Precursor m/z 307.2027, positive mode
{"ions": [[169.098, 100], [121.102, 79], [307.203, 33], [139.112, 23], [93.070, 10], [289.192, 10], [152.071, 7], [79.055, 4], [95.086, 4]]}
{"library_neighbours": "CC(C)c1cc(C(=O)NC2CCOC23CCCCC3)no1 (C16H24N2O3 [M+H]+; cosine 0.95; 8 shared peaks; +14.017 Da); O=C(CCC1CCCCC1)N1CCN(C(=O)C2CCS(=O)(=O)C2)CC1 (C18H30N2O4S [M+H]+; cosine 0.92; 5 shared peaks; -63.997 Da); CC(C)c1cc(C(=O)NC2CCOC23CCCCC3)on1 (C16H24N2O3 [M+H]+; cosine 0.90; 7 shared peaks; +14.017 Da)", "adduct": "[M+H]+", "candidate_formulas": "C10H26N8OS (+1.3 ppm), C17H26N2O3 (+3.5 ppm), C14H30N2O3S (-7.5 ppm), C22H26O (-9.6 ppm); 15 CHNOPSFCl formulas within 10 ppm", "formula": "C17H26N2O3", "smiles": "CC(C)(C)c1cc(C(=O)NC2CCOC23CCCCC3)no1", "instrument": "Bruker timsTOF Pro 2", "collision_energy": "20 eV", "ccs": "179.8"}
